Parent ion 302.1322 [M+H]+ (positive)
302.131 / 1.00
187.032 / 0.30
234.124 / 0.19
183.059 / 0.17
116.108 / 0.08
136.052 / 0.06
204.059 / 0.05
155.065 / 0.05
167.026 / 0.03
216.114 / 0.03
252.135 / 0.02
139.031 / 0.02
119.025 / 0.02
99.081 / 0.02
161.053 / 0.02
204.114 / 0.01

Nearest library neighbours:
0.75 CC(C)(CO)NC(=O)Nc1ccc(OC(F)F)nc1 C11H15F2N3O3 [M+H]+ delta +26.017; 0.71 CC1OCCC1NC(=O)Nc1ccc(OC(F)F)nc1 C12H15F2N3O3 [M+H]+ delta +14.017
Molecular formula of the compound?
C13H17F2N3O3
Report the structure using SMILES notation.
CC1(C)OCCC1NC(=O)Nc1ccc(OC(F)F)nc1
Which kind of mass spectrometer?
Bruker timsTOF Pro 2
CE:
20 eV
